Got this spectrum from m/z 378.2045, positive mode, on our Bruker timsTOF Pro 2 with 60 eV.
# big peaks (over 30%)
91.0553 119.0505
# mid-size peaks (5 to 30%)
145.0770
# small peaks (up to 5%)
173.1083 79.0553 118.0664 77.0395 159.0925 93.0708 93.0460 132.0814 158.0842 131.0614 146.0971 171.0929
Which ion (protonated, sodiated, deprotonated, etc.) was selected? [M+H]+
Mass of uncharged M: 377.1964
Formula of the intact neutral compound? C20H23N7O
Best-matching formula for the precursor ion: C20H24N7O+
Which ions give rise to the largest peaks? 145.0770 C9H9N2+, 119.0505 C8H7O+, 91.0553 C7H7+
Predicted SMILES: Cc1ccccc1C(=O)NCC12CCCC1CN(c1ccc3nnnn3n1)C2
